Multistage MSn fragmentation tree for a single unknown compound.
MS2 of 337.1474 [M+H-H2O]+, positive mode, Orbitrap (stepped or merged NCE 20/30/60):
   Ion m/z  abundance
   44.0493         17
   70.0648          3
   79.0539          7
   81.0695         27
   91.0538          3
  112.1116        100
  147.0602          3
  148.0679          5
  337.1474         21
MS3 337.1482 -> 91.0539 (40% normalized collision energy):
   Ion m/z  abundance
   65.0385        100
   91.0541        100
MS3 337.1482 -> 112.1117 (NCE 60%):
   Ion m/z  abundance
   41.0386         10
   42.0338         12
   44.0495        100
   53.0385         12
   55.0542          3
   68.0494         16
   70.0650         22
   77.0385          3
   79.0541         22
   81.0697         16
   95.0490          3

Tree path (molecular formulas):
C18H23ClFN2O+ -(C11H16ClFN2O)-> C7H7+
C18H23ClFN2O+ -(C11H9ClFNO)-> C7H14N+
Formula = C18H24ClFN2O2
Smiles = N(C)(CC1(O)CCCC1)C(=O)NC1CC(c2ccc(F)c(Cl)c2)C1
